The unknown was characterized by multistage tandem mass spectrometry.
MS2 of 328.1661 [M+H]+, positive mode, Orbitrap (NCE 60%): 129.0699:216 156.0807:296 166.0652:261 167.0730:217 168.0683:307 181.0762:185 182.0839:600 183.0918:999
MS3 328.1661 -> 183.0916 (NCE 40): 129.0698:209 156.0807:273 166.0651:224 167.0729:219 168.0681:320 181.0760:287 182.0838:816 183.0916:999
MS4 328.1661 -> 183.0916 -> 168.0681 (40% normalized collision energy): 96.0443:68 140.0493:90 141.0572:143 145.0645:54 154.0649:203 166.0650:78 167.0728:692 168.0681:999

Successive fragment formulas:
C18H22N3O3+ -(C6H11NO3)-> C12H11N2+ -(CH3)-> C11H8N2+
1. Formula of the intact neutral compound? C18H21N3O3
2. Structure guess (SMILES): C1(c2c(C(=O)NCC3COCCO3)cnn2-c2ccccc2)CC1
